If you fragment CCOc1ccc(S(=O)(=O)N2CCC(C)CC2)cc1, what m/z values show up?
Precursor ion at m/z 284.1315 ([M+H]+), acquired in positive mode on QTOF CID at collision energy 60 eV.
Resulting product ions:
high (above 30% of base peak) at m/z 77.0386 [C6H5+]; 81.0335; 91.0542 [C7H7+]; 98.0966 [C6H12N+]; 109.0288.
mid (5-30%) at m/z 65.0384 [C5H5+]; 84.0810 [C5H10N+]; 92.0257 [C6H4O+]; 121.0653 [C8H9O+].
low (below 5%) at m/z 63.0226 [C5H3+]; 103.0537 [C8H7+].
Ion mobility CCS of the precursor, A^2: 164.2
